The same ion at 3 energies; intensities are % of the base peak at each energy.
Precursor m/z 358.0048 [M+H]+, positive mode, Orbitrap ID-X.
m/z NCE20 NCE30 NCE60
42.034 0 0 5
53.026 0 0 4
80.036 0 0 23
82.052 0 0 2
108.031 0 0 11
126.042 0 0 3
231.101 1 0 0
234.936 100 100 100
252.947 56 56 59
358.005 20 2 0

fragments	234.936 C5H4IN2O+; 108.031 C5H4N2O+; 80.036 C4H4N2+
formula	C12H12IN3O2
smiles	COc1cccc(NC(=O)c2nn(C)cc2I)c1
